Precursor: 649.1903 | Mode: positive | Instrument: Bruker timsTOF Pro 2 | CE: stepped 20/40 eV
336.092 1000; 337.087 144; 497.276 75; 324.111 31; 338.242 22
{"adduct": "[2M+Na]+", "formula": "C15H15N5OS", "rdbe": "11"}
